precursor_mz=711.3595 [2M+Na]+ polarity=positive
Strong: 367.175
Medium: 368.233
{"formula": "C18H24N4O3", "instrument": "Bruker timsTOF Pro 2", "collision_energy": "40 eV", "ccs": "265.8"}
